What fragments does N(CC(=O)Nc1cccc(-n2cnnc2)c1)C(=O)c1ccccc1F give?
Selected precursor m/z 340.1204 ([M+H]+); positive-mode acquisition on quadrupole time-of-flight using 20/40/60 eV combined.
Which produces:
m_z:75.023 | ab:0.026 | id:C6H3+
m_z:92.050 | ab:0.029 | id:C6H6N+
m_z:95.030 | ab:0.162 | id:C6H4F+
m_z:123.025 | ab:1.000 | id:C7H4FO+
m_z:133.064 | ab:0.024
m_z:152.052 | ab:0.091 | id:C8H7FNO+
m_z:160.075 | ab:0.030
m_z:161.083 | ab:0.362
m_z:171.067 | ab:0.022
m_z:173.083 | ab:0.100
m_z:180.046 | ab:0.041 | id:C9H7FNO2+
m_z:187.062 | ab:0.098
m_z:340.121 | ab:0.899 | id:C17H15FN5O2+
CCS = 190.1
